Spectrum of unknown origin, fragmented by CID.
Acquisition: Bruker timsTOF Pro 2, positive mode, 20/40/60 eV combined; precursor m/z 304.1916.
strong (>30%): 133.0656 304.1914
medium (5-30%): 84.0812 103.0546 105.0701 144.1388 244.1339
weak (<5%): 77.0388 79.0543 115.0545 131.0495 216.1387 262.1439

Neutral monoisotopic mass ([M+H]+): 304.1916 - 1.0073 = 303.1843 Da
10 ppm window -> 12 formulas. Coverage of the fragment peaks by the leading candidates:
C11H25N7OS +0.6 ppm, 43%
C18H25NO3 +2.9 ppm, 100%
C13H26ClN5O +5.7 ppm, 81%
C12H26N5O2P +6.3 ppm, 95%
C11H22FN7O2 +8.0 ppm, 45%
Of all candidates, C18H25NO3 explains the product ions best (+2.9 ppm, RDBE 7).
Subformula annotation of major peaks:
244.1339 C15H18NO2+, loss of C3H8O
144.1388 C8H18NO+, loss of C10H8O2
133.0656 C9H9O+, loss of C9H17NO2
105.0701 C8H9+, loss of C10H17NO3
103.0546 C8H7+, loss of C10H19NO3
84.0812 C5H10N+, loss of C13H16O3; tetrahydropyridinium (piperidine type)
79.0543 C6H7+, loss of C12H19NO3
Annotated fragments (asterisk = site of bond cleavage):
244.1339 *C1CCN(C(=O)C2CCc3cccc(O)c32)CC1
144.1388 *N1CCC(OC(C)C)CC1
133.0656 *C1CCc2cccc(O)c21
84.0812 *C1CCN(*)CC1
The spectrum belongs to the C18H25NO3 compound CC(C)OC1CCN(C(=O)C2CCc3cccc(O)c32)CC1.
